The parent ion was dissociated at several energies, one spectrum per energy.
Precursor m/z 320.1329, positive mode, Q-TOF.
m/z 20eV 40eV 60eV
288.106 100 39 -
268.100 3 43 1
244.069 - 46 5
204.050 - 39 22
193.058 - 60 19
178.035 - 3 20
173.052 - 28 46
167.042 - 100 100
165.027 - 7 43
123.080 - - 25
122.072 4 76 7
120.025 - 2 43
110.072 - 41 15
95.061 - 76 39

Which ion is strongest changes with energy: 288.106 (C14H12F2N5+) at the low end, 167.042 (C8H5F2N2+) at the high end.
adduct	[M+H]+
formula	C15H15F2N5O
smiles	C1CC(Nc2c(F)cc(C#N)cc2F)Cn2nc(COC)nc21
